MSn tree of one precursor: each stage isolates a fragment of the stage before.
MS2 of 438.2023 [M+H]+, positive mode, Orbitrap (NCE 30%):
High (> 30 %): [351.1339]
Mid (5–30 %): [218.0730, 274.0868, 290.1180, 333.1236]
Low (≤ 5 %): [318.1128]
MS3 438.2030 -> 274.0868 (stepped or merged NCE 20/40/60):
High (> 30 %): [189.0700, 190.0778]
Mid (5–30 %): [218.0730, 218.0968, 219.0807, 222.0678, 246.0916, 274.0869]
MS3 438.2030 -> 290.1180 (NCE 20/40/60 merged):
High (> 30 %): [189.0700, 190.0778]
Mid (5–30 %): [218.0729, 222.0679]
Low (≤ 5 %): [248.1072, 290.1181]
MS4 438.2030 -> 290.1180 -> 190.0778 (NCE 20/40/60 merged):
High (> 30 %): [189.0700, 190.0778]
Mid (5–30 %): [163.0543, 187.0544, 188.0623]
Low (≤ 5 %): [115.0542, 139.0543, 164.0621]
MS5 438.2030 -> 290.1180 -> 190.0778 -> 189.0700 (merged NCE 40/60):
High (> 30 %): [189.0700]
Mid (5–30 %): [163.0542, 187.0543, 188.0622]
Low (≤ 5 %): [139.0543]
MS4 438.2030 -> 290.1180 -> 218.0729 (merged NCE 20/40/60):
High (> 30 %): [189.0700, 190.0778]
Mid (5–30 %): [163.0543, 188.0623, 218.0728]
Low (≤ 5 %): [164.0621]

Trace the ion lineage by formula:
C24H28N3O5+ -(C6H16N2O3)-> C18H12NO2+
C24H28N3O5+ -(C5H12N2O3)-> C19H16NO2+ -(C4H6NO2)-> C15H10+ -(H)-> C15H9+
C24H28N3O5+ -(C5H12N2O3)-> C19H16NO2+ -(C3H6NO)-> C16H10O+
Q: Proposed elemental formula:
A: C24H27N3O5
Q: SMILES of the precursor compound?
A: CC(O)C(NC(=O)c1ccc(C#Cc2ccc(CN3CCOCC3)cc2)cc1)C(=O)NO
